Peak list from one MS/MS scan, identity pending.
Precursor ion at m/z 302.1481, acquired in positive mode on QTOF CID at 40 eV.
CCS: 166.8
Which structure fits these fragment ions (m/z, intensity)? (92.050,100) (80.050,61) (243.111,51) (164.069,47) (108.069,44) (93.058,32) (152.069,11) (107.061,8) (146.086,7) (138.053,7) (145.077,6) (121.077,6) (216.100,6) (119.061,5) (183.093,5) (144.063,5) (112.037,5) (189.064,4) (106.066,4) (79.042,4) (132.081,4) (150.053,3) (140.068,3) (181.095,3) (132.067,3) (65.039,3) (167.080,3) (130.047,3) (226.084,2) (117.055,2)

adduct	[M+H]+
formula	C14H18F3N3O
smiles	CC(=O)NC1CCC(C(F)(F)F)N(Cc2ccncc2)C1
